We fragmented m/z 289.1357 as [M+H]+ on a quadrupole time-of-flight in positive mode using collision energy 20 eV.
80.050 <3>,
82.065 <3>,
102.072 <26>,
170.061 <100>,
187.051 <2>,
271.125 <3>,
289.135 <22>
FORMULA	C16H17FN2O2
GROUPS	amide, alcohol, nitrile, benzene ring, pyrrolidine
SMILES	N#CC1(c2ccc(C(=O)N3CC(F)CC3CO)cc2)CC1
